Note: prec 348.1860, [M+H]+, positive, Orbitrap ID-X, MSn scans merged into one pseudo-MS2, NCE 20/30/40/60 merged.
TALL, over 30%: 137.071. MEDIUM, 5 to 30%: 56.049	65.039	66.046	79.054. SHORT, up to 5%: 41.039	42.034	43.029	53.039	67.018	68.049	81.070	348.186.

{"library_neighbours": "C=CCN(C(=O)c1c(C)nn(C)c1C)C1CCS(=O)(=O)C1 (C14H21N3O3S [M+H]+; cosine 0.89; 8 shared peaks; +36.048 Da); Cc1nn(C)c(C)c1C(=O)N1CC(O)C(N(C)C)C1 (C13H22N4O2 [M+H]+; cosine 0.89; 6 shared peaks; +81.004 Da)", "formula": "C17H25N5OS", "fragments": "137.071 C7H9N2O+, 67.018 C4H3O+, 66.046 C5H6+, 65.039 C5H5+, 56.049 C3H6N+", "smiles": "CCc1nc(CN2CCN(C(=O)c3c(C)nn(C)c3C)CC2)cs1"}
